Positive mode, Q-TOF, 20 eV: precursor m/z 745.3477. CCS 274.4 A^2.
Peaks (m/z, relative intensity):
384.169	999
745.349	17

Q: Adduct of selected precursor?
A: [2M+Na]+
Q: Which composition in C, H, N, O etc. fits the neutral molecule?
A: C22H23N3O2
